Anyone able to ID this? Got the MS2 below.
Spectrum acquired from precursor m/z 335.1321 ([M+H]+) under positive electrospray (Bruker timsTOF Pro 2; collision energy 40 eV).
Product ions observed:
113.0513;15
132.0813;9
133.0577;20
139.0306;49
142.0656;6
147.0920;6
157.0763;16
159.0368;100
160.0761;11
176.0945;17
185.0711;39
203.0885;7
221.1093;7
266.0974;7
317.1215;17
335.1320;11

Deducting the [M+H]+ adduct from the precursor gives 335.1321 - 1.0073 = 334.1248 Da.
67 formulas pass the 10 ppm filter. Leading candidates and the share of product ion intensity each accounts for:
C18H20ClFN2O 0.0 ppm, 91%
C17H20FN2O2P +0.5 ppm, 98%
C16H16F2N4O2 +2.1 ppm, 100%
C16H19FN4OS -4.6 ppm, 91%
C19H15FN4O +5.5 ppm, 94%
Tied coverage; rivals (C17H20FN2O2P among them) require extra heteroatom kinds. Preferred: C16H16F2N4O2, +2.1 ppm, RDBE 10.
Candidate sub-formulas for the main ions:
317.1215 C16H15F2N4O+, loss of water (H2O)
185.0711 C11H9N2O+, loss of C5H8F2N2O
159.0368 C6H5F2N2O+, loss of C10H12N2O
139.0306 C6H4FN2O+, loss of C10H13FN2O
133.0577 C5H7F2N2+, loss of C11H10N2O2
Annotation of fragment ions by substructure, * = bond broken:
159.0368 *C(=O)c1ccnn1CC(F)F
133.0577 *c1ccnn1CC(F)F
What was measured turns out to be O=C1CCCc2cc(NC(=O)c3ccnn3CC(F)F)ccc2N1, i.e. C16H16F2N4O2.
